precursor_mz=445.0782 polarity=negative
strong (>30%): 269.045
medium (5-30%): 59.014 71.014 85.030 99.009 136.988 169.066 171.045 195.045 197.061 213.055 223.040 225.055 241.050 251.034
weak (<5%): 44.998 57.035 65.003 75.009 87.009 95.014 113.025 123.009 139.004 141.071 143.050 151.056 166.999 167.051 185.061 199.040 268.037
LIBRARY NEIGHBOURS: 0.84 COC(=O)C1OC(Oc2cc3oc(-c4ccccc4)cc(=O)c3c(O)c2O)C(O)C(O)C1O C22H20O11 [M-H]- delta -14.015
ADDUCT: [M-H]-
FORMULA: C21H18O11
FRAGMENTS: 269.045 C15H9O5-; 241.050 C14H9O4-; 223.040 C14H7O3-
NEUTRAL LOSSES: C6H8O6 (an anhydro-hexuronic acid) to 269.045
DIAGNOSTIC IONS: 59.014 = acetate or sugar cross-ring ion
CLASS: Flavonoids / Flavonoid glycosides
NP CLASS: Shikimates and Phenylpropanoids > Flavonoids > Flavones
GROUPS: carboxylic acid; phenol; alcohol; glycoside; benzene ring
NAME: Baicalin
SMILES: O=C(O)C1OC(Oc2cc3oc(-c4ccccc4)cc(=O)c3c(O)c2O)C(O)C(O)C1O
MAIN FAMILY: Lamiaceae
INSTRUMENT: Orbitrap ID-X
COLLISION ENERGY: 60% (normalized)
